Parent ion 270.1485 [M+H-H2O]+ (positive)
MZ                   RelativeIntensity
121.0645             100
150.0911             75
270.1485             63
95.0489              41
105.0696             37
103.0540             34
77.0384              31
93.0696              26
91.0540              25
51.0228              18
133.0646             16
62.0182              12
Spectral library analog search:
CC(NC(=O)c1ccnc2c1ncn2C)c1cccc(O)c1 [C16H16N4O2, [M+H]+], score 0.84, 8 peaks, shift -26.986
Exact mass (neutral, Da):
287.1521
Possible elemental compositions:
C7H19F2N7O3 (+0.2 ppm), C17H21NO3 (-1.2 ppm), C8H23FN5O3P (-1.6 ppm), C12H22ClN5O (+1.7 ppm), C11H22N5O2P (+2.4 ppm); 11 CHNOPSFCl formulas within 5 ppm
Give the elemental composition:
C17H21NO3
Fragment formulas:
150.0911 C9H12NO+, 121.0645 C8H9O+, 105.0696 C8H9+, 103.0540 C8H7+, 95.0489 C6H7O+, 93.0696 C7H9+, 91.0540 C7H7+, 77.0384 C6H5+
Elucidated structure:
CC(NCCc1ccc(O)cc1)C(O)c1ccc(O)cc1
Name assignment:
ritodrine
Which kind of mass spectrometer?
Orbitrap ID-X, MSn scans merged into one pseudo-MS2
CE:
merged NCE 20/30/40/60
